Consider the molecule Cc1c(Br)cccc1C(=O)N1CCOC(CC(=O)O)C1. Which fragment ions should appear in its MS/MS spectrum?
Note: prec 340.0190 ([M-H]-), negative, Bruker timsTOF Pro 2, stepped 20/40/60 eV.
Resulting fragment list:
strong (>30%): 78.918 [Br-] 212.955
medium (5-30%): 255.999 [C10H11BrNO2-] 340.019 [C14H15BrNO4-]
weak (<5%): 168.965 [C7H6Br-]
